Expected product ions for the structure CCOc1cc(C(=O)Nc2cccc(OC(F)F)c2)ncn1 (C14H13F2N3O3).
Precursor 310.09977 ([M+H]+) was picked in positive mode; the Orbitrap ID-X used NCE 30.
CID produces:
large, > 30 %: m/z 292.08929 / 282.06854 / 264.05762
medium, 5–30 %: m/z 310.09943 / 262.06207 / 242.05652 / 214.06065 / 187.04958 / 186.06590 / 171.05464 / 169.06009 / 141.02866 / 123.05456 / 110.98924 / 56.04893
